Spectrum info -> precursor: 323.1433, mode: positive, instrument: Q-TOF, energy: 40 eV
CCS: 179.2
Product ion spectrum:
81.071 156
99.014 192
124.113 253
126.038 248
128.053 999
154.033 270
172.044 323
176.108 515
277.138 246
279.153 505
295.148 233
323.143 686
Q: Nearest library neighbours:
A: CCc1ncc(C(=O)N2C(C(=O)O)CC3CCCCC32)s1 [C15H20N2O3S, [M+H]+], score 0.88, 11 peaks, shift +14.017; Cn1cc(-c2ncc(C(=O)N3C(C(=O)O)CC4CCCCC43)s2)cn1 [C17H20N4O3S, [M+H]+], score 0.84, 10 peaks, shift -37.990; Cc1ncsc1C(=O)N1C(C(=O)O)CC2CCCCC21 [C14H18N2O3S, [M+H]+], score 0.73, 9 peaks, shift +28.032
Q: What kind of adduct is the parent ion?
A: [M+H]+
Q: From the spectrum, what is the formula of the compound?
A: C16H22N2O3S
Q: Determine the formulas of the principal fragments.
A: 295.148 C15H23N2O2S+; 279.153 C15H23N2OS+; 277.138 C15H21N2OS+; 154.033 C7H8NOS+; 128.053 C6H10NS+; 126.038 C6H8NS+; 124.113 C8H14N+; 99.014 C4H5NS+
Q: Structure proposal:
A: CCCc1ncc(C(=O)N2C(C(=O)O)CC3CCCCC32)s1
